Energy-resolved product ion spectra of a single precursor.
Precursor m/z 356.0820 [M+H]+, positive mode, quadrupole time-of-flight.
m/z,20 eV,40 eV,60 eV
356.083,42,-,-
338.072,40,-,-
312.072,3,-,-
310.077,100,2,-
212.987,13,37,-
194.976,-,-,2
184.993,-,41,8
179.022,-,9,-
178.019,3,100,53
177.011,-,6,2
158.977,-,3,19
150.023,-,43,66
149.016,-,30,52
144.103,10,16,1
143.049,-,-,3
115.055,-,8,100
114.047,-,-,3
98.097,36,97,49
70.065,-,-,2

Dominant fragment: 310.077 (C16H18Cl2NO+) at low energy, 115.055 (C9H7+) at high energy.
{"fragments": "338.072 C17H18Cl2NO2+; 310.077 C16H18Cl2NO+; 212.987 C10H7Cl2O+; 184.993 C9H7Cl2+; 158.977 C7H5Cl2+; 150.023 C9H7Cl+; 149.016 C9H6Cl+; 144.103 C7H14NO2+", "formula": "C17H19Cl2NO3", "smiles": "CC1(C(=O)O)CCCN(C(=O)C2CC2c2cc(Cl)cc(Cl)c2)C1"}
